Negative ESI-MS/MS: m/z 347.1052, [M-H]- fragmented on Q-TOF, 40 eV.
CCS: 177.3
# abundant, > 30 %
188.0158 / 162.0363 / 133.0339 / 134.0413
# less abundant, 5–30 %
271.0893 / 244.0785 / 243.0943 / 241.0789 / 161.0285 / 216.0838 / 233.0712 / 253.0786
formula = C17H17FN2O5
smiles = COCC1(C(=O)O)CCCN1C(=O)c1ncoc1-c1ccc(F)cc1
